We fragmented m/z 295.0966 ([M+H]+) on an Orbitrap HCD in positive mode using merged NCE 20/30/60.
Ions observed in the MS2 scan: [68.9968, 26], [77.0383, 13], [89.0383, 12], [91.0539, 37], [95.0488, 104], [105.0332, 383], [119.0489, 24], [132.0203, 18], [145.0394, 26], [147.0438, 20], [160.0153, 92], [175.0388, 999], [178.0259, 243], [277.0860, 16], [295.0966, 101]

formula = C18H14O4
name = Pongamol
smiles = COc1c(C(=O)CC(=O)c2ccccc2)ccc2occc12
reported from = Pongamia pinnata, Tephrosia purpurea and others
